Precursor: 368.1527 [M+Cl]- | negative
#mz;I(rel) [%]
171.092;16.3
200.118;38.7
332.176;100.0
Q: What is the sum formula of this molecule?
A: C21H23N3O
Q: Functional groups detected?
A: amide; benzene ring; piperidine; imidazole
Q: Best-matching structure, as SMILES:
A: Cc1ccc(C(=O)N2CCCC(c3nc4ccccc4[nH]3)C2)cc1C
Q: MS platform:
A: Orbitrap ID-X
Q: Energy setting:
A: stepped or merged NCE 15/20/60
